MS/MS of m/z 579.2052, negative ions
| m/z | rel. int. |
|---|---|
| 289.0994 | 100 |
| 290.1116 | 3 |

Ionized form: [2M-H]-. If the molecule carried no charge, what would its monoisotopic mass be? 290.1067. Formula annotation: C15H15FN2O3. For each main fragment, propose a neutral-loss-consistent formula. 289.0994 C15H14FN2O3-. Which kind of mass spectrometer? Bruker timsTOF Pro 2. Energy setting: 20 eV. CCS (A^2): 231.0.
